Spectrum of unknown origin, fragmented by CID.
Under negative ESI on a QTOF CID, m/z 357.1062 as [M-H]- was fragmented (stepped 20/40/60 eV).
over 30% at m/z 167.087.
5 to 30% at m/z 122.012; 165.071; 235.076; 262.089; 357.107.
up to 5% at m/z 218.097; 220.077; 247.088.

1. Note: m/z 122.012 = C5H2N2O2-
2. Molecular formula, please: C19H16F2N2O3
3. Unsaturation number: 12
4. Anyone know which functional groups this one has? amide; benzene ring
5. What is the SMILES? FC(F)Oc1noc(C)c1NC(=O)C(c1ccccc1)c1ccccc1
